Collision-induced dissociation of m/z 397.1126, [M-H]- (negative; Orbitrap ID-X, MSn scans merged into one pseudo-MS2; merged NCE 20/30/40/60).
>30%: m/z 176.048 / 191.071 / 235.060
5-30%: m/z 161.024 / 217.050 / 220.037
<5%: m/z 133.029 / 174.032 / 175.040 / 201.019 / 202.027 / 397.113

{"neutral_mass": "398.1213", "formula": "C18H22O10", "neutral_losses": "C6H10O5 (an anhydrohexose) to 235.060, C6H12O6 (a hexose) to 217.050", "class": "Carbohydrates and carbohydrate conjugates", "groups": "carboxylic acid; alcohol; methoxy; glycoside; benzene ring; furan", "smiles": "COc1c(OC2OC(CO)C(O)C(O)C2O)c(CCC(=O)O)cc2ccoc12", "name": "Cnidioside B"}
